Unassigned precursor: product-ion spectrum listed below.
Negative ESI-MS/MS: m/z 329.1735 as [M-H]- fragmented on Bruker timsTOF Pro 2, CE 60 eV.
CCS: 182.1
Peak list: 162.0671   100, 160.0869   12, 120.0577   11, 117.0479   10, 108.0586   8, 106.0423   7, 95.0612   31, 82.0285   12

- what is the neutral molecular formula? C16H22N6O2
- Functional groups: amide, lactam, pyrazole
- Can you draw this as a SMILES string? CCn1nccc1C1NC(=O)CCC1NC(=O)c1cc(C)nn1C
